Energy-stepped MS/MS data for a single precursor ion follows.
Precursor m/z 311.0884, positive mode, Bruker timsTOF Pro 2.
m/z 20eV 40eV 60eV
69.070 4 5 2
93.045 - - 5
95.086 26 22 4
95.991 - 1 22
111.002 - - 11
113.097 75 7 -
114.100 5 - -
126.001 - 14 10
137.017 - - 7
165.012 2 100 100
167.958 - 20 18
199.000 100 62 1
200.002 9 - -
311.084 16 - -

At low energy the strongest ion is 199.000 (C7H7N2OS2+), but at high energy 165.012 (C7H5N2OS+) outgrows it.
- Name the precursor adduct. [M+H]+
- Top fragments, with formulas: 199.000 C7H7N2OS2+; 167.958 C6H2NOS2+; 165.012 C7H5N2OS+; 113.097 C7H13O+; 95.086 C7H11+
- Anyone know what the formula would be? C14H18N2O2S2
- Top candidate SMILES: CC(Sc1nc2ccsc2c(=O)n1C)C1CCOCC1
